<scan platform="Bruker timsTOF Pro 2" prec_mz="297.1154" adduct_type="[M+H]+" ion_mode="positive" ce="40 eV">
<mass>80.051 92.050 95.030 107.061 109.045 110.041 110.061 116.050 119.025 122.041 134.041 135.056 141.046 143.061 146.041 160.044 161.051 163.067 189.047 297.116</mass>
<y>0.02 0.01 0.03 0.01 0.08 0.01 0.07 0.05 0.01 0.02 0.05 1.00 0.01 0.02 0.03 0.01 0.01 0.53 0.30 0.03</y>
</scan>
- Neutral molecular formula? C16H13FN4O
- Annotated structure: Cc1cncc(NC(=O)c2ccn(-c3ccc(F)cc3)n2)c1
- Title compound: 1-(4-fluorophenyl)-N-(5-methylpyridin-3-yl)-1H-pyrazole-3-carboxamide
